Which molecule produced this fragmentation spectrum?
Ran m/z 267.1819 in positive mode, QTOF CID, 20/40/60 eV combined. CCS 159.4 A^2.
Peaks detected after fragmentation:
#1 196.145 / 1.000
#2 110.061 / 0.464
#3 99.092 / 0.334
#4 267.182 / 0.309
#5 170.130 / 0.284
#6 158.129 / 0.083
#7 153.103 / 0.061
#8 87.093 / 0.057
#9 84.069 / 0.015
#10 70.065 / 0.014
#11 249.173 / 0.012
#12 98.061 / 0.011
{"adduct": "[M+H]+", "neutral_mass": "266.1743", "precursor_ion": "C13H23N4O2+", "fragments": "196.145 C10H18N3O+, 170.130 C8H16N3O+, 158.129 C7H16N3O+, 110.061 C6H8NO+, 99.092 C5H11N2+", "formula": "C13H22N4O2", "rdbe": "5", "groups": "amide; primary amine; tertiary amine; piperazine", "smiles": "Cc1nc(CN2CCN(C(=O)C(C)N)CC2)oc1C"}
